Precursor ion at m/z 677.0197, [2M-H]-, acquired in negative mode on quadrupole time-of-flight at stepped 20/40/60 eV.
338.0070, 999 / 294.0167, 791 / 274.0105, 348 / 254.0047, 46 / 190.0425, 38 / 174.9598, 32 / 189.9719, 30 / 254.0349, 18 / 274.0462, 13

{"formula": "C12H12ClF2NO4S", "fragments": "274.0105 C11H10ClFNO2S-; 254.0047 C11H9ClNO2S-", "groups": "carboxylic acid; sulfonamide; benzene ring; aryl chloride", "smiles": "O=C(O)c1ccc(S(=O)(=O)NC2CCCC2(F)F)c(Cl)c1"}
